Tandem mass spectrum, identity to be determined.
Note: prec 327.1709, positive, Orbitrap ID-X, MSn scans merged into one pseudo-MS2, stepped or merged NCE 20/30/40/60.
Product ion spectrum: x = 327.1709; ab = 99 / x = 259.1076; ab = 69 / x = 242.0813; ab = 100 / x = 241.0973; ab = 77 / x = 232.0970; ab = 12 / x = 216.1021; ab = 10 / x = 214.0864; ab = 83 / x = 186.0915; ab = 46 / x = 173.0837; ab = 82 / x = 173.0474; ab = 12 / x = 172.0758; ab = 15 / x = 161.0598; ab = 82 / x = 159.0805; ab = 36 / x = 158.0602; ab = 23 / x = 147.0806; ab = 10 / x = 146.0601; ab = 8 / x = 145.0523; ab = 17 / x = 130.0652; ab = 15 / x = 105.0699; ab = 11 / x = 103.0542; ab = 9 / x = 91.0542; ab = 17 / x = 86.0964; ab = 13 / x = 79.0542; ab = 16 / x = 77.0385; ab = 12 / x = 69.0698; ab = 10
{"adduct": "[M+H]+", "diagnostic_ions": "91.0542 = benzyl/tropylium", "formula": "C19H22N2O3", "groups": "amide, benzene ring", "smiles": "CC1Cc2cc(-c3cc(CC(=O)NC4CCCC4)no3)ccc2O1", "name": "N-cyclopentyl-2-(5-(2-methyl-2,3-dihydrobenzofuran-5-yl)isoxazol-3-yl)acetamide"}
